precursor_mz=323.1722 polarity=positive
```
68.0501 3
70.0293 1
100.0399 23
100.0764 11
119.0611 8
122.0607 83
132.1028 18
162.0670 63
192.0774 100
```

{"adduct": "[M+H]+", "formula": "C15H22N4O4", "fragments": "192.0774 C9H10N3O2+; 162.0670 C8H8N3O+; 132.1028 C6H14NO2+; 119.0611 C7H7N2+; 100.0764 C5H10NO+; 100.0399 C4H6NO2+", "rdbe": "7", "groups": "methoxy; urea; pyrrolidine; pyrimidine", "smiles": "COC1CN(C(=O)NCc2ncc3c(n2)CCOC3)CC1OC", "name": "(3R,4S)-3,4-dimethoxy-N-({5H,7H,8H-pyrano[4,3-d]pyrimidin-2-yl}methyl)pyrrolidine-1-carboxamide", "instrument": "Bruker timsTOF Pro 2", "collision_energy": "40 eV", "ccs": "179.2"}
